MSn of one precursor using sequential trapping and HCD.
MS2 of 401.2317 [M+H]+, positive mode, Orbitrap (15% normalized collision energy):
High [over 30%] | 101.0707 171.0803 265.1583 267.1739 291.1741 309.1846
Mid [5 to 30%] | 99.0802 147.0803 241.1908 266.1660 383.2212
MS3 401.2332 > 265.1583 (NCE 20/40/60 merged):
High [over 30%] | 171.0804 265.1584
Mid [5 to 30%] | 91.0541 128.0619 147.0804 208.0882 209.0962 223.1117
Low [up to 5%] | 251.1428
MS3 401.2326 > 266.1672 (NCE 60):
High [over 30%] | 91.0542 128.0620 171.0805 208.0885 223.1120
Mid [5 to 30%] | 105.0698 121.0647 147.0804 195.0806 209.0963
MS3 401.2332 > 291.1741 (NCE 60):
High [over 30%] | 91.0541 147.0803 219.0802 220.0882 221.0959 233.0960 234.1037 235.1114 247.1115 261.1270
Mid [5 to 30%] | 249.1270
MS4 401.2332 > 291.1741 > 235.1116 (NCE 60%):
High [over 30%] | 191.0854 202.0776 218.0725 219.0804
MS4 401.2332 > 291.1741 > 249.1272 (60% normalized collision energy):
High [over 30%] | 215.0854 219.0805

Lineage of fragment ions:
C24H33O5+ -(C5H12O4)-> C19H21O+
C24H33O5+ -(C5H11O4)-> C19H22O+
C24H33O5+ -(C3H10O4)-> C21H23O+ -(C4H8)-> C17H15O+
C24H33O5+ -(C3H10O4)-> C21H23O+ -(C3H6)-> C18H17O+
Suggest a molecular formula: C24H32O5
Ontology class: Steroids and steroid derivatives / Pregnane steroids
Best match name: deprodone propionate
Write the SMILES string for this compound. CCC(=O)OC1(C(C)=O)CCC2C3CCC4=CC(=O)C=CC4(C)C3C(O)CC21C
